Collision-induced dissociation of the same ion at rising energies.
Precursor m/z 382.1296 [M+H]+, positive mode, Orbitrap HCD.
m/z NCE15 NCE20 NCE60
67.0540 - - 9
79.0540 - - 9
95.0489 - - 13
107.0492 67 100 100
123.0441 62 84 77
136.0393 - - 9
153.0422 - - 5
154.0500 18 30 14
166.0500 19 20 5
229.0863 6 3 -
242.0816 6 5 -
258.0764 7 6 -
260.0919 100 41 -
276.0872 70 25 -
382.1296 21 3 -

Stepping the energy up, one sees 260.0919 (C14H14NO4+) lose its lead to 107.0492 (C7H7O+).
FRAGMENTS	276.0872 C14H14NO5+; 260.0919 C14H14NO4+; 166.0500 C8H8NO3+; 154.0500 C7H8NO3+; 123.0441 C7H7O2+; 107.0492 C7H7O+; 95.0489 C6H7O+
FORMULA	C21H19NO6
SMILES	O=C(O)c1cc(N(Cc2ccccc2O)Cc2cc(O)ccc2O)ccc1O
NAME	Lavendustin A
